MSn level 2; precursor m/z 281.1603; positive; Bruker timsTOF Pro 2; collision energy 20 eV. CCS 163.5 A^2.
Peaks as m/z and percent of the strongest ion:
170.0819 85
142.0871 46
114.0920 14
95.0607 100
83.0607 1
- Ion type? [M+H]+
- Possible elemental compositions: C11H22F2N4S (-1.1 ppm), C13H20N4O3 (-1.8 ppm), C12H25ClN2O3 (-8.4 ppm); 13 CHNOPSFCl formulas within 10 ppm
- Which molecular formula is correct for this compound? C13H20N4O3
- Elemental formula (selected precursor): C13H21N4O3+
- Calc. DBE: 6
- Functional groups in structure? amide; lactam; alcohol; pyrazole
- Best-matching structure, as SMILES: Cn1cc(CNC(=O)CN2CCCCC(O)C2=O)cn1
